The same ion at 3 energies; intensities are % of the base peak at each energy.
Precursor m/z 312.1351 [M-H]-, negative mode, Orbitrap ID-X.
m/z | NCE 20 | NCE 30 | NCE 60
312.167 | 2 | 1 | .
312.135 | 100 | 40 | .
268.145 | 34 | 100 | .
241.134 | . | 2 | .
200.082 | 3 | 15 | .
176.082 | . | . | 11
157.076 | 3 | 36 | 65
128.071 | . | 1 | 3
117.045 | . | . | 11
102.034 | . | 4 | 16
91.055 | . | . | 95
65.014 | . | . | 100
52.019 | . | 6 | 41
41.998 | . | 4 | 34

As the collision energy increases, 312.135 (C17H18N3O3-) gives way to 65.014 (C3HN2-) as the dominant ion.
What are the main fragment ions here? 268.145 C16H18N3O-, 200.082 C11H10N3O-, 176.082 C9H10N3O-, 157.076 C10H9N2-, 102.034 C7H4N-, 91.055 C7H7-, 65.014 C3HN2-, 52.019 C3H2N-
Formula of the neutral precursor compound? C17H19N3O3
Putative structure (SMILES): O=C(O)C1CCCN(C(=O)c2cnn(Cc3ccccc3)c2)C1
